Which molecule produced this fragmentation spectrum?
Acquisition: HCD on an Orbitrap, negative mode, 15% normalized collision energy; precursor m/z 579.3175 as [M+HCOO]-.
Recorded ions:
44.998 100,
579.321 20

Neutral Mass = 534.3193
Precursor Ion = C31H47O10-
Fragments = 44.998 CHO2-
Formula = C30H46O8
Rdbe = 8
Class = Lipids and lipid-like molecules / Steroids and steroid derivatives
Np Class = Terpenoids > Steroids > Cardenolides
Groups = lactone; alcohol; methoxy; steroid-type tetracycle
Smiles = C1(OC)CC(OC2CCC3(C)C4CCC5(C)C(C6=CC(=O)OC6)CCC5(O)C4CCC3(O)C2)OC(C)C1O
Name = Periplocymarin
